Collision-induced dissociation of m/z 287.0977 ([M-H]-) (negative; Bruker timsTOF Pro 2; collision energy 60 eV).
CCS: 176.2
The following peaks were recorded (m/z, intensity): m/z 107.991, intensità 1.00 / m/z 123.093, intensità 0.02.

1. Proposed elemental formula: C14H16N4OS
2. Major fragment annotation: 107.991 C5H2NS-
3. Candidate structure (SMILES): N#Cc1csc(CNc2nnc(C3CCCCC3)o2)c1
